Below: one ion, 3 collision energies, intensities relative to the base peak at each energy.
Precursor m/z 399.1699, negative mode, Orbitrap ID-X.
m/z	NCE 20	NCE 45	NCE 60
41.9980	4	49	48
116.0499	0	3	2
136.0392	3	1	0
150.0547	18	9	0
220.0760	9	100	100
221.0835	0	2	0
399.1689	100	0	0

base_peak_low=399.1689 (C25H23N2O3-); base_peak_high=220.0760 (C15H10NO-)
Precursor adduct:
[M-H]-
Based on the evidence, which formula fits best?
C25H24N2O3
In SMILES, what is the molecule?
COc1ccc(C(CNC(=O)c2ccccc2OC)c2c[nH]c3ccccc23)cc1
